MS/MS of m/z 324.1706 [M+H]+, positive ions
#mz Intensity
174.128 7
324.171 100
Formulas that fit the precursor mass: C19H21N3O2 (-0.2 ppm), C10H23FN7O2P (-0.5 ppm), C11H23ClFN7O (-1.1 ppm), C16H25ClF3N (+1.7 ppm), C14H22ClN7 (+2.5 ppm); 14 CHNOPSFCl formulas within 5 ppm
Molecular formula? C19H21N3O2
Main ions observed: 174.128 C12H16N+
Instrument: Orbitrap ID-X
CE: NCE 15
